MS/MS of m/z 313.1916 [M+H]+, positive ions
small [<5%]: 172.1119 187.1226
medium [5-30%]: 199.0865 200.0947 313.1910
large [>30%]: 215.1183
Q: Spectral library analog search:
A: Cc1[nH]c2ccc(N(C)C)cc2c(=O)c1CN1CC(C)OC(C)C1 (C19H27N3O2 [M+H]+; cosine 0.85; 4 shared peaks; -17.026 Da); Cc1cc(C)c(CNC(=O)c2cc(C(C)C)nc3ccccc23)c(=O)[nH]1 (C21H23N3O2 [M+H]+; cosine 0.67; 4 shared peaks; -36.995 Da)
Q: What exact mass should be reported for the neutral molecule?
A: 312.1838
Q: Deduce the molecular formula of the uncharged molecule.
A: C19H24N2O2
Q: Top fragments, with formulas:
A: 215.1183 C13H15N2O+; 200.0947 C12H12N2O+; 199.0865 C12H11N2O+
Q: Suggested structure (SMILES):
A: CC(C)c1cc(C(=O)NC2(C)CCOCC2)c2ccccc2n1
Q: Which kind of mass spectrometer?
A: Bruker timsTOF Pro 2
Q: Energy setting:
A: 40 eV
Q: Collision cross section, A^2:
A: 183.4
